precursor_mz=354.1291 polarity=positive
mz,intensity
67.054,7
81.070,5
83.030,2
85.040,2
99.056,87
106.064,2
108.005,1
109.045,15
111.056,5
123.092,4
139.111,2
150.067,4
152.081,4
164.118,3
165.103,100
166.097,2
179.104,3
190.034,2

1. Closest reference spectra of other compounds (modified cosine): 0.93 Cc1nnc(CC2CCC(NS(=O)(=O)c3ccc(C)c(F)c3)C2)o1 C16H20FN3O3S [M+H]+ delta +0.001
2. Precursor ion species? [M+H]+
3. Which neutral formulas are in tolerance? C14H25FNO4PS (-2.2 ppm), C16H20FN3O3S (+2.5 ppm), C13H24ClF4NOS (+4.2 ppm), C11H21ClFN7OS (+4.9 ppm), C14H19F4N3OS (+9.4 ppm); 81 CHNOPSFCl formulas within 10 ppm
4. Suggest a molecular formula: C16H20FN3O3S
5. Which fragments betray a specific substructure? 109.045 = fluorobenzyl
6. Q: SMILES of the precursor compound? Cc1nnc(CC2CCC(NS(=O)(=O)c3cc(F)ccc3C)C2)o1
7. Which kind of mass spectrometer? Bruker timsTOF Pro 2
8. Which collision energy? 40 eV
9. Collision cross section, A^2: 177.4
